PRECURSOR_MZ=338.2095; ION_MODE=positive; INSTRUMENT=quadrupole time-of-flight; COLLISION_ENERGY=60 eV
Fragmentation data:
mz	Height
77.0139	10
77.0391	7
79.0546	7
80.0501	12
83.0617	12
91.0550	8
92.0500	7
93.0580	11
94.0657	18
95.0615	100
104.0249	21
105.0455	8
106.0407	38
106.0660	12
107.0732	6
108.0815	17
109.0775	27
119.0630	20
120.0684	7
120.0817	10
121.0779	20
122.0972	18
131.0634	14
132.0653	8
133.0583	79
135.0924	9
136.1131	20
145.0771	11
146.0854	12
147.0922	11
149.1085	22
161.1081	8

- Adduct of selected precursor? [M+H]+
- What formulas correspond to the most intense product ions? 149.1085 C9H13N2+; 109.0775 C6H9N2+; 106.0407 C5H4N3+; 104.0249 C5H2N3+; 95.0615 C5H7N2+
- What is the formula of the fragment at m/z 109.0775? C6H9N2+
- Which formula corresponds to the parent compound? C18H23N7
- Number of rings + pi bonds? 11
- Notes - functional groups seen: tertiary amine; aniline nitrogen; nitrile; piperidine; pyrazole
- Structure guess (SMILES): Cn1nccc1C1C(CNc2cnc(C#N)cn2)CCCN1C1CC1
- Name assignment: 5-({[(2R,3S)-1-cyclopropyl-2-(1-methyl-1H-pyrazol-5-yl)piperidin-3-yl]methyl}amino)pyrazine-2-carbonitrile
